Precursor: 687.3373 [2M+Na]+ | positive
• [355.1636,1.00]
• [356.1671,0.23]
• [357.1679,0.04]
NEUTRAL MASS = 332.1736
FORMULA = C18H24N2O4
FRAGMENTS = 355.1636 C18H24N2NaO4+
INSTRUMENT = Bruker timsTOF Pro 2
COLLISION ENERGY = 20 eV
CCS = 249.1
